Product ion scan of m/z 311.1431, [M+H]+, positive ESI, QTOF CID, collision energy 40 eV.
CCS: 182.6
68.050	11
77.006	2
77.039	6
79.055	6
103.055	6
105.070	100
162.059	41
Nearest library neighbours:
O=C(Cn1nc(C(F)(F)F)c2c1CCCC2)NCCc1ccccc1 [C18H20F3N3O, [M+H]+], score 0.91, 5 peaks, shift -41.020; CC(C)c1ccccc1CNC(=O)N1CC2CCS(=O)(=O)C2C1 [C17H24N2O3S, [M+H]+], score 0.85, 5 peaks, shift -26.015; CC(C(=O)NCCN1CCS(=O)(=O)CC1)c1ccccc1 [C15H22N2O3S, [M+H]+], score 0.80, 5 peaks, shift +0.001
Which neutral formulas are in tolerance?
C15H22N2O3S (+2.3 ppm), C13H24FO5P (+4.1 ppm), C7H18F4N6O3 (-5.9 ppm), C17H23ClO3 (+7.3 ppm); 35 CHNOPSFCl formulas within 10 ppm
Molecular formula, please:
C15H22N2O3S
Label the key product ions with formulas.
162.059 C6H12NO2S+; 105.070 C8H9+; 79.055 C6H7+; 77.039 C6H5+; 68.050 C4H6N+
Compound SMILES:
c1cc(C)cc(CNC(=O)CN2CC(S(=O)(=O)CC)C2)c1
